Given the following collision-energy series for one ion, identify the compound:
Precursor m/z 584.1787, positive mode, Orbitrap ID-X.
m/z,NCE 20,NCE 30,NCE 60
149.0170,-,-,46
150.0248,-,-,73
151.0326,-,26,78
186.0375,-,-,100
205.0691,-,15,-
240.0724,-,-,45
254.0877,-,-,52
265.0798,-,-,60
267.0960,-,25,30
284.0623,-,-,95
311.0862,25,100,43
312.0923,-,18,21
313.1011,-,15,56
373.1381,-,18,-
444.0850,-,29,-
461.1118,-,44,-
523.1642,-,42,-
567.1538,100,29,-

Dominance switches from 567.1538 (C31H27N4O3S2+) to 186.0375 (C11H8NS+) across the collision energy range.
adduct: [M+H]+
fragments: 567.1538 C31H27N4O3S2+; 523.1642 C30H27N4OS2+; 461.1118 C24H21N4O2S2+; 444.0850 C24H18N3O2S2+; 373.1381 C23H21N2OS+; 267.0960 C16H15N2S+; 265.0798 C16H13N2S+; 186.0375 C11H8NS+
formula: C31H29N5O3S2
class: Tetralins
smiles: C(=O)(O)c1nc(-c2ccc3c(c2)C(=NNc2nc4ccccc4s2)CCC3)sc1CCCOc1ccc(CN)cc1
